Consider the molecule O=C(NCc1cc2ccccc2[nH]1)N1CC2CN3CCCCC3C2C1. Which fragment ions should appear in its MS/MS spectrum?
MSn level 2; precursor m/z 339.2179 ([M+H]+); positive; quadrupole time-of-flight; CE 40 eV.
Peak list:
98.0972=4 [C6H12N+] 130.0657=100 [C9H8N+] 167.1550=9 [C10H19N2+] 193.1340=33 [C11H17N2O+] 210.1607=5 [C11H20N3O+]
CCS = 171.9
